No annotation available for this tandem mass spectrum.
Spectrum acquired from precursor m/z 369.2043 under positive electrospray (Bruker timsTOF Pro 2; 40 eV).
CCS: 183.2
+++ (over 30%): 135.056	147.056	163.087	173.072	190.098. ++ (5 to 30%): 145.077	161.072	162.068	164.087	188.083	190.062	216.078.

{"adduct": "[M+H]+", "fragments": "190.098 C10H12N3O+, 173.072 C10H9N2O+, 163.087 C9H11N2O+, 147.056 C8H7N2O+, 135.056 C7H7N2O+", "formula": "C19H24N6O2", "groups": "amide; aniline nitrogen; urea; pyridine; piperazine", "smiles": "CCc1cnccc1CNC(=O)N1CCN(c2ncccc2C(N)=O)CC1"}
